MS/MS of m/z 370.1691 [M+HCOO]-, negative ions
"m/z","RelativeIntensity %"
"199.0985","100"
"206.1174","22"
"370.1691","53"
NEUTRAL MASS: 325.1703
FORMULA: C18H20FN5
INSTRUMENT: Orbitrap ID-X
COLLISION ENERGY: NCE 20/30/60 merged
